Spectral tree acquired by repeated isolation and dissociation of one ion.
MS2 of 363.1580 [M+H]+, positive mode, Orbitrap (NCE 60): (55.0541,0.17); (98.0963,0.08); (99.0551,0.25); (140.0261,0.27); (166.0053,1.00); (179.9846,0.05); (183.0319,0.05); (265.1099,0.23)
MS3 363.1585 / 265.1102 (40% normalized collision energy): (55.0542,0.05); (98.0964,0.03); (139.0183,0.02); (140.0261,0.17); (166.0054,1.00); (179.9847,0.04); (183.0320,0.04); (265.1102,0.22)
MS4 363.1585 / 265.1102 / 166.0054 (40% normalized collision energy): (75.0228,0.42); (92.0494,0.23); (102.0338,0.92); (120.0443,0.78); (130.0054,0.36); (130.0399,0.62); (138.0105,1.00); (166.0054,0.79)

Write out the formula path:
C18H24ClN4O2+, minus C4H6N2O gives C14H18ClN2O+, minus C6H13N gives C8H5ClNO+
- Which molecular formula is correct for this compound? C18H23ClN4O2
- Report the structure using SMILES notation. CCc1nnc(CNc2ccc(C(=O)N3CCCCC3C)c(Cl)c2)o1
